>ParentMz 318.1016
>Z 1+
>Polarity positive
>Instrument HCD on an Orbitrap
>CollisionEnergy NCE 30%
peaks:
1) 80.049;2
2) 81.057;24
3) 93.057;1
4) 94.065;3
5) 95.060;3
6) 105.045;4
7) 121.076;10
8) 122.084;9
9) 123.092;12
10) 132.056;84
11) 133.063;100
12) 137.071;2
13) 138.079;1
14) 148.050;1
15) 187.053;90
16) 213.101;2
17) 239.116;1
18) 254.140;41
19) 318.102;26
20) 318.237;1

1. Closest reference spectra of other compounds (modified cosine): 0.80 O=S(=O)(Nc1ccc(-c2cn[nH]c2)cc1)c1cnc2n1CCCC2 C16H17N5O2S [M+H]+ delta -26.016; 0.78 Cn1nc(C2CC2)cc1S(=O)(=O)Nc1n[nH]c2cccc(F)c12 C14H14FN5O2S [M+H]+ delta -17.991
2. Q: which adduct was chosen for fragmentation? [M+H]+
3. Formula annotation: C14H15N5O2S
4. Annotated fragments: 187.053 C7H11N2O2S+; 133.063 C7H7N3+; 132.056 C7H6N3+; 123.092 C7H11N2+; 122.084 C7H10N2+; 121.076 C7H9N2+; 105.045 C6H5N2+
5. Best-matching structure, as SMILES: Cn1nc(C2CC2)cc1S(=O)(=O)Nc1cccc2[nH]ncc12
